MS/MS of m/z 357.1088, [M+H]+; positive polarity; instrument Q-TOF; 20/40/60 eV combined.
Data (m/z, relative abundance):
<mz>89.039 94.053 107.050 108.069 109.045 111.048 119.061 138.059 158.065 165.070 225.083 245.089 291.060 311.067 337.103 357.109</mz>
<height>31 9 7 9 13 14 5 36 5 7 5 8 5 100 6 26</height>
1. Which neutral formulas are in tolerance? C16H18F2N2O3S (+2.5 ppm), C12H22F5O2PS (+4.8 ppm), C10H19F2N6O2PS (+5.4 ppm), C14H17F5N2OS (+9.4 ppm); 110 CHNOPSFCl formulas within 10 ppm
2. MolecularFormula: C16H18F2N2O3S
3. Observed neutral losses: FH (hydrogen fluoride) to 337.103; C2H6O (ethanol) to 311.067
4. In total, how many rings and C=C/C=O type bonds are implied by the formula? 8
5. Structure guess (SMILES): CCOCc1cccc(S(=O)(=O)Nc2cccc(C(C)(F)F)n2)c1
